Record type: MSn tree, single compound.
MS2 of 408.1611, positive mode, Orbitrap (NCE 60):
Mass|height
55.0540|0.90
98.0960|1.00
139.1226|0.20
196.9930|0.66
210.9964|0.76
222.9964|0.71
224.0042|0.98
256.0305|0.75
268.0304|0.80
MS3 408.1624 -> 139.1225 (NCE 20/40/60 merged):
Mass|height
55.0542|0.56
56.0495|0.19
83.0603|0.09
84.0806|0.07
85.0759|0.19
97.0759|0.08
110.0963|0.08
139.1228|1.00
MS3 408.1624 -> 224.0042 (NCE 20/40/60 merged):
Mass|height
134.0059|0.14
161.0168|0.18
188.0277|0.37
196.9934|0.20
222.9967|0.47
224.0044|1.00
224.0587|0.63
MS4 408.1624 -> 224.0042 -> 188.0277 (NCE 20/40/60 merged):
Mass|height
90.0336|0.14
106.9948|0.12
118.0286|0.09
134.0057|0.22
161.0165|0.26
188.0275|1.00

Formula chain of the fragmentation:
C19H27ClN5OS+ -(C11H12ClN3OS)-> C8H15N2+
C19H27ClN5OS+ -(C10H20N2O)-> C9H7ClN3S+ -(ClH)-> C9H6N3S+
{"adduct": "[M+H]+", "formula": "C19H26ClN5OS", "smiles": "O1CCN(c2nc(Cl)nc3cc(CN4CCN(CC5CC5)CC4)sc23)CC1"}
